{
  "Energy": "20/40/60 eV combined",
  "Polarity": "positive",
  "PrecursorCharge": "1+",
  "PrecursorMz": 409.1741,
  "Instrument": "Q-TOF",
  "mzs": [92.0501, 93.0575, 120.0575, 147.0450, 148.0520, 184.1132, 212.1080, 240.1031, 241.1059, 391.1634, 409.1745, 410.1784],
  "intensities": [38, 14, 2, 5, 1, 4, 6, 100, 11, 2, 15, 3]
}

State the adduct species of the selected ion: [M+H]+. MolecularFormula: C21H23F3N2O3. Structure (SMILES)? Cc1cc(C(=O)N2CCCC2C(O)C(F)(F)F)cc(C)c1OCc1cccnc1.
